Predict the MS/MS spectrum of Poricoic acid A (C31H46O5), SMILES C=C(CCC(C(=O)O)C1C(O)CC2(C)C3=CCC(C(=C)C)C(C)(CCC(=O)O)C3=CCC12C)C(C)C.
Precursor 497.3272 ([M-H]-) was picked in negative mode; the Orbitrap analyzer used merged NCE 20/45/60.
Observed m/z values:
497.3252:1000 C31H45O5-
423.2890:273 C28H39O3-
425.3061:27 C28H41O3-
213.1278:25 C15H17O-
211.1486:25 C16H19-
